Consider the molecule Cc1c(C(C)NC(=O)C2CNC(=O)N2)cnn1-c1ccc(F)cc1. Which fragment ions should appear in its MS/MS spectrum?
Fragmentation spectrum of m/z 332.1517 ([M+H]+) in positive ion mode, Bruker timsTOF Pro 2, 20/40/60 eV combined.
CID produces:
Ion m/z,RelativeIntensity
95.0294,0.08
136.0561,0.18
161.0629,0.05
177.0832,0.08
187.0670,0.04
203.0984,1.00
332.1519,0.05
CCS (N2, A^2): 178.2
